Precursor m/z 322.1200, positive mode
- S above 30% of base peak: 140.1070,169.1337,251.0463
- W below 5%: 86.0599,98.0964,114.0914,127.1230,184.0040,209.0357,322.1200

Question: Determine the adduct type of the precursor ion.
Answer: [M+H]+
Question: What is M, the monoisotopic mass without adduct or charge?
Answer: 321.1123
Question: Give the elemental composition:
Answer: C13H18F3N3OS
Question: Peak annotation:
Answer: 251.0463 C9H10F3N2OS+; 209.0357 C7H8F3N2S+; 169.1337 C9H17N2O+; 140.1070 C8H14NO+; 86.0599 C4H8NO+
Question: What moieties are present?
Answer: amide, tertiary amine, piperazine, thiazole, trifluoromethyl
Question: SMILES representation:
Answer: C1CN(C(C)=O)CC(C)(C)N1Cc1ncc(C(F)(F)F)s1
Question: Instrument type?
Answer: Orbitrap ID-X
Question: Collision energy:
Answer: 30% (normalized)
